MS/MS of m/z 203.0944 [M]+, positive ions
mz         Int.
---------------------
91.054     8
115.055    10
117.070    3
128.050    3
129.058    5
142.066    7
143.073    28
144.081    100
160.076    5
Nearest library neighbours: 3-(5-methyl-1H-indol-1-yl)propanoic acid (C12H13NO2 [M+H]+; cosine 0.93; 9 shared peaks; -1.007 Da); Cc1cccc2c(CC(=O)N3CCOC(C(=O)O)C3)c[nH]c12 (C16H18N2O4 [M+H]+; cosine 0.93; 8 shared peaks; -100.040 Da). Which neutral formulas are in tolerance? C12H13NO2 (+1.6 ppm), C5H13N7S (-1.8 ppm), C9H14FNO3 (-4.1 ppm). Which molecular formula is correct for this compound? C12H13NO2. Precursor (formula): C12H13NO2+. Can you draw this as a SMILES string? Cc1ccc2c(CCC(=O)O)c[nH]c2c1. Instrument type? Orbitrap ID-X. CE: NCE 60.
